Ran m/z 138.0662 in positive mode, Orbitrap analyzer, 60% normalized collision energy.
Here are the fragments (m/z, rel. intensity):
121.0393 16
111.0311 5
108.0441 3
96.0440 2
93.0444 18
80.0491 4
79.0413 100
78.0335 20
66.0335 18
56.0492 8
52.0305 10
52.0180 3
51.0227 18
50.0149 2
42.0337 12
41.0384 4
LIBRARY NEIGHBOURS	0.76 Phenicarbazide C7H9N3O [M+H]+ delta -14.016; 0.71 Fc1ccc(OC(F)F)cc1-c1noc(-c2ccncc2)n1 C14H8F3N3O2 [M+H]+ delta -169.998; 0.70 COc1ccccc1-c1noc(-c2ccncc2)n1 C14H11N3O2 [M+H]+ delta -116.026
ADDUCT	[M+H]+
FORMULA	C6H7N3O
